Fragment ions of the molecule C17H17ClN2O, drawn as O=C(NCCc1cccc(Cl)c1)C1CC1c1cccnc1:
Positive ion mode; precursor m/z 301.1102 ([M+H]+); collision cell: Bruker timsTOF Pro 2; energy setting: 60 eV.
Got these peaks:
strong (>30%): 118.0654
medium (5-30%): 117.0577 103.0544 91.0546 77.0385
weak (<5%): 146.0598 128.0499 120.0792 93.0572 90.0464
